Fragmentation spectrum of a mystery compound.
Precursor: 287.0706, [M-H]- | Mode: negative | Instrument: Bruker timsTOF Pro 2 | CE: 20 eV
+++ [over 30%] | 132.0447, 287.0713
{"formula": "C14H13ClN4O", "smiles": "c1(CNc2cnc3[nH]ncc3c2)cc(Cl)cc(OC)c1"}
